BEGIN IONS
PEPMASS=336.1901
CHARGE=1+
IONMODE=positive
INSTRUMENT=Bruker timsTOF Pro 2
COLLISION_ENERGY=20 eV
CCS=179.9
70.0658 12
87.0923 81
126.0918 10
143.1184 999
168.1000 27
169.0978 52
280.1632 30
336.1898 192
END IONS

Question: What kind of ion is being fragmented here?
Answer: [M+H]+
Question: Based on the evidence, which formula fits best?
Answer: C15H24F3N3O2
Question: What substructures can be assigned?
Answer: amide; urea; pyrrolidine; trifluoromethyl
Question: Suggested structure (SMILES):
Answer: CCC(=O)N1CCC(NC(=O)NC2CCCC(C(F)(F)F)C2)C1
Question: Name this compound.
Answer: 3-(1-propanoylpyrrolidin-3-yl)-1-[3-(trifluoromethyl)cyclohexyl]urea
